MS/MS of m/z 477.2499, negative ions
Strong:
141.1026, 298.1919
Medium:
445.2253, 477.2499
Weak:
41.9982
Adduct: [M-H]-
Neutral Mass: 478.2580
Candidate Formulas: C19H39Cl2F3N6 (+1.3 ppm), C27H34N4O4 (-1.7 ppm), C19H36ClFN8O3 (-2.3 ppm), C16H39FN6O7S (-2.8 ppm), C16H37ClF2N8O4 (-4.7 ppm); 79 CHNOPSFCl formulas within 5 ppm
Formula: C27H34N4O4
Precursor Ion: C27H33N4O4-
Fragments: 445.2253 C26H29N4O3-; 298.1919 C18H24N3O-; 141.1026 C7H13N2O-; 41.9982 CNO-
Smiles: COC(=O)c1c(C)[nH]c(C(=O)N2CCC(CC(=O)NCCc3c[nH]c4ccc(C)cc34)CC2)c1C
Instrument: Orbitrap ID-X
Collision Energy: NCE 20/45/60 merged
